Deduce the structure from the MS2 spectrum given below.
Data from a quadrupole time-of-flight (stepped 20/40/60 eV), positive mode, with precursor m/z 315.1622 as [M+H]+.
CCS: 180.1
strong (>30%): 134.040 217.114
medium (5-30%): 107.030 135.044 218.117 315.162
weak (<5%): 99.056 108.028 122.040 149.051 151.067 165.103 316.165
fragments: 217.114 C13H14FN2+, 134.040 C8H5FN+, 107.030 C7H4F+
formula: C17H19FN4O
rdbe: 10
groups: secondary amine, nitrile, benzene ring, pyrazole, aryl fluoride
name: 3-fluoro-4-({[(1S,2R)-2-[(1-methyl-1H-pyrazol-4-yl)oxy]cyclopentyl]amino}methyl)benzonitrile
smiles: Cn1cc(OC2CCCC2NCc2ccc(C#N)cc2F)cn1
